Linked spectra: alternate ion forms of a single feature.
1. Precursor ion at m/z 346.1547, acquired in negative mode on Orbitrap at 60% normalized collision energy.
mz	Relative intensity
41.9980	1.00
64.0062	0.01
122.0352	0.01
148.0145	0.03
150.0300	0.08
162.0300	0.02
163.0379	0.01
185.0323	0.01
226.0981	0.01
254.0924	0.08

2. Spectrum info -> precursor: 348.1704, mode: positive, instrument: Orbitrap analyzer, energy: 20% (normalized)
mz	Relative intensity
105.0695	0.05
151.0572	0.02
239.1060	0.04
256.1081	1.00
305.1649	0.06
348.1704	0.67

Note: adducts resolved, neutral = 347.1620 from 346.1547 as [M-H]-; 347.1631 from 348.1704 as [M+H]+.
Neutral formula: C21H21N3O2. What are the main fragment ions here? from the [M-H]- precursor, 254.0924 C14H12N3O2-; 150.0300 C6H4N3O2-; 148.0145 C6H2N3O2-; 41.9980 CNO-. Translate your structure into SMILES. Cc1ccccc1C1NC(=O)NC2=C1C(=O)N(CCc1ccccc1)C2.
